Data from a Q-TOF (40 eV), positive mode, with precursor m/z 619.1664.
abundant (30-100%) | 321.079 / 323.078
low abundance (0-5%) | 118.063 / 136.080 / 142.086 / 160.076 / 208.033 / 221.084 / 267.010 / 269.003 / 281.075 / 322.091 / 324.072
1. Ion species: [2M+Na]+
2. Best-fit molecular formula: C14H16ClFN2O2
3. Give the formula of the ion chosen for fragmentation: C28H32Cl2F2N4NaO4+
4. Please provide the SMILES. c1(Cl)ccc(CNC(=O)N2CC(O)C3(CC3)C2)c(F)c1
